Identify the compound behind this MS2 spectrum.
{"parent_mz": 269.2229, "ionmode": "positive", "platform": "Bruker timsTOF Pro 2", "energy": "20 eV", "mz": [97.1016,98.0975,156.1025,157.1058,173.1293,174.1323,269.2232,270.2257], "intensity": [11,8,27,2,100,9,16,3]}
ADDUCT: [M+H]+
FORMULA: C15H28N2O2
GROUPS: amide, primary amine, piperidine
NAME: 1-(4-amino-2-methylpiperidin-1-yl)-2-[(2-methylcyclohexyl)oxy]ethan-1-one
SMILES: CC1CCCCC1OCC(=O)N1CCC(N)CC1C
